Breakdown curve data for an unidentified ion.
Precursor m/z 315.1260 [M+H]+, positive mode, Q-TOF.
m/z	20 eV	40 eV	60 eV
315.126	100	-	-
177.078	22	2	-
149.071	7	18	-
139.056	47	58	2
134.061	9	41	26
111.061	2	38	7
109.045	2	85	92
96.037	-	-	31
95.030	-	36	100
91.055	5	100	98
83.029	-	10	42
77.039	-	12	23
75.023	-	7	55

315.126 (C16H16FN4O2+) dominates at low energy and 95.030 (C6H4F+) at high energy.
1. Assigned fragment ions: 177.078 C8H9N4O+; 139.056 C8H8FO+; 111.061 C7H8F+; 109.045 C7H6F+; 95.030 C6H4F+; 91.055 C7H7+; 83.029 C5H4F+; 77.039 C6H5+
2. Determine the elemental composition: C16H15FN4O2
3. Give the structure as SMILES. COc1cccc(-c2nnn(CCOc3ccccc3F)n2)c1
